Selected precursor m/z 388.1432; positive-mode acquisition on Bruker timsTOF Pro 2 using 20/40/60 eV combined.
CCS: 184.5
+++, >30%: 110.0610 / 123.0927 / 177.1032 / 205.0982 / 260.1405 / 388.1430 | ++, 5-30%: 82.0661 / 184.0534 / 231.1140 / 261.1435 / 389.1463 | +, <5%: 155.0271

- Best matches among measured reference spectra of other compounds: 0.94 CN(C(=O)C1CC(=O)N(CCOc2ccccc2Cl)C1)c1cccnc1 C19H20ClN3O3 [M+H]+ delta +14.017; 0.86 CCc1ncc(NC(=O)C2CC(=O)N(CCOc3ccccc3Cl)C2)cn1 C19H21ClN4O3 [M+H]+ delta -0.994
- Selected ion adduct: [M+H]+
- Formula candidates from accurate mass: C17H25NO7S (+1.9 ppm), C19H27Cl2NO3 (-2.3 ppm), C20H22ClN3O3 (+2.5 ppm), C15H19F6N3O2 (-5.7 ppm); 110 CHNOPSFCl formulas within 10 ppm
- What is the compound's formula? C20H22ClN3O3
- Report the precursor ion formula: C20H23ClN3O3+
- Annotate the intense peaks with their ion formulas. 184.0534 C9H11ClNO+; 123.0927 C7H11N2+; 110.0610 C6H8NO+
- Functional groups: amide; lactam; benzene ring; pyridine; aryl chloride
- Proposed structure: CCN(C(=O)C1CC(=O)N(CCOc2ccccc2Cl)C1)c1cccnc1
